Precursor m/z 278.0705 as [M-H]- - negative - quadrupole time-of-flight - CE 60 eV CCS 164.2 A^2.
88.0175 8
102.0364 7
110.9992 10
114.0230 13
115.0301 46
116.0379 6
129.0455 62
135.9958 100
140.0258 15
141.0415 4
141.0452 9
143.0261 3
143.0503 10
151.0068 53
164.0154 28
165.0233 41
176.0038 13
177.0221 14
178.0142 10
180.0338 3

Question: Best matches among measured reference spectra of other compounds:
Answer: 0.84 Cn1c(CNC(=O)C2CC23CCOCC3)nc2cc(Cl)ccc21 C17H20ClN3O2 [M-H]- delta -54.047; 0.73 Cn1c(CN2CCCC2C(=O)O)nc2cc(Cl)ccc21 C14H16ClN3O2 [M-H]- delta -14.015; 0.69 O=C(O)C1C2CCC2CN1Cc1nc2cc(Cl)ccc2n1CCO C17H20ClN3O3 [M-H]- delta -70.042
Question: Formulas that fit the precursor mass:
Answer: C13H14ClN3O2 (+1.2 ppm), C19H9N3 (-6.7 ppm), C8H14FN5O3S (-8.5 ppm); 32 CHNOPSFCl formulas within 10 ppm
Question: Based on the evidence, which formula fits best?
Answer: C13H14ClN3O2
Question: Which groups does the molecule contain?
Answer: amide; alcohol; benzene ring; imidazole; aryl chloride
Question: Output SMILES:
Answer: n1(C)c(CNC(=O)C2(O)CC2)nc2cc(Cl)ccc21
